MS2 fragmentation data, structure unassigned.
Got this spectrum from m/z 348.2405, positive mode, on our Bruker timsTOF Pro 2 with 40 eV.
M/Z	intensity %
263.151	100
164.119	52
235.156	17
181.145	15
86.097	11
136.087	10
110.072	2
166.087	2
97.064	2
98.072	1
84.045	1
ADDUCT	[M+H]+
FORMULA	C18H29N5O2
SMILES	CC(C)CN1CC(C(=O)N2CCC(Cc3nncn3C)CC2)CC1=O
